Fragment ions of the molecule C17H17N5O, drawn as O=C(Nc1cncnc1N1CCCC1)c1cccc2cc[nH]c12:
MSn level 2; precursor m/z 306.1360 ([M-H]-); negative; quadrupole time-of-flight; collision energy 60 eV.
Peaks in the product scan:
strong (>30%): 116.051 [C8H6N-] 119.037 [C5H3N4-]
medium (5-30%): 94.041 [C4H4N3-] 234.078 [C13H8N5-] 141.047 [C9H5N2-] 133.051 [C6H5N4-] 115.043 [C8H5N-] 114.035 [C8H4N-]
weak (<5%): 135.068 [C6H7N4-] 161.082 [C8H9N4-] 67.030 109.053 [C4H5N4-]
